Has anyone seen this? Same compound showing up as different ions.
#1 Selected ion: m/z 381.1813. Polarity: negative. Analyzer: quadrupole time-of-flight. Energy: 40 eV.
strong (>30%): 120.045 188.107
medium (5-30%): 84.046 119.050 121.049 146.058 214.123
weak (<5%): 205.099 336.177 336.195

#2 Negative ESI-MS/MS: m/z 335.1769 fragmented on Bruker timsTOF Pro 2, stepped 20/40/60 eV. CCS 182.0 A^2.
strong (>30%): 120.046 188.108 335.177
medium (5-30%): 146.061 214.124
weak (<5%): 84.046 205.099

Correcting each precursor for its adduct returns 336.1831 from 381.1813 as [M+HCOO]-, 336.1842 from 335.1769 as [M-H]-.
Give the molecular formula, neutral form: C21H24N2O2. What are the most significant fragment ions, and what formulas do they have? from the [M+HCOO]- precursor, 214.123 C14H16NO-; 188.107 C12H14NO-; 120.045 C7H6NO-; 119.050 C8H7O-; 84.046 C4H6NO-. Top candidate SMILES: CC(CC(=O)NC1CCCc2ccccc21)NC(=O)c1ccccc1.
